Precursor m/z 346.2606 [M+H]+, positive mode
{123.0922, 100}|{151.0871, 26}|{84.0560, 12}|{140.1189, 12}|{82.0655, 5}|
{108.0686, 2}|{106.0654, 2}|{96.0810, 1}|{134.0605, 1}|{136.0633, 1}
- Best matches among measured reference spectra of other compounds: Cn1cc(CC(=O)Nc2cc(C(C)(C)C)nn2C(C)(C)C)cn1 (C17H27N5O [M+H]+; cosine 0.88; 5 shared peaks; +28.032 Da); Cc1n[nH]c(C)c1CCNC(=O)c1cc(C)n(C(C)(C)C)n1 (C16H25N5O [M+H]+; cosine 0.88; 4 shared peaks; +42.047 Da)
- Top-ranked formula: C19H31N5O
- Does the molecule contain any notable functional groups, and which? amide; pyrazole
- Annotated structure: Cc1nn(C)c(C)c1CC(=O)Nc1cc(C(C)(C)C)nn1C(C)(C)C
- Compound: N-(1,3-di-tert-butyl-1H-pyrazol-5-yl)-2-(1,3,5-trimethyl-1H-pyrazol-4-yl)acetamide
- Instrument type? Bruker timsTOF Pro 2
- Collision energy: 60 eV
- CCS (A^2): 188.7
